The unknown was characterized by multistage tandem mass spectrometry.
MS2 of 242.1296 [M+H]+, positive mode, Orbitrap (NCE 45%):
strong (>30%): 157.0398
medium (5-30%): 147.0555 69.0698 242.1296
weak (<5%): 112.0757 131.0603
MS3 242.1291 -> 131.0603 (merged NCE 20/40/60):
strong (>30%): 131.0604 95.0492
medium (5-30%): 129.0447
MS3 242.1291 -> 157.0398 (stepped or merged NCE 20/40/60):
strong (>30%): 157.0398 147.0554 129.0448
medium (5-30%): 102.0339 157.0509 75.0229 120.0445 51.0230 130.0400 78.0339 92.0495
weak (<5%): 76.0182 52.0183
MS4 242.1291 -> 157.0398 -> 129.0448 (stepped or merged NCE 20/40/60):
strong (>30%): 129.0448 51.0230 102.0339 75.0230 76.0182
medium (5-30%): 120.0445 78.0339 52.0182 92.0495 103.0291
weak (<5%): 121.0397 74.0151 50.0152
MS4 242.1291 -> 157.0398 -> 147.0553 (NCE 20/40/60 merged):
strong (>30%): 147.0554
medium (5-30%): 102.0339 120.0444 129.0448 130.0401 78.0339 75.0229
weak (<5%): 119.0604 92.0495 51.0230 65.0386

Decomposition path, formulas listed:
C14H16N3O+ -(C6H9NO)-> C8H7N2+
C14H16N3O+ -(C5H11N)-> C9H5N2O+ -(CO)-> C8H5N2+
Formula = C14H15N3O
Smiles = O=C(c1ccc2nccnc2c1)N1CCCCC1
Name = Ampalex
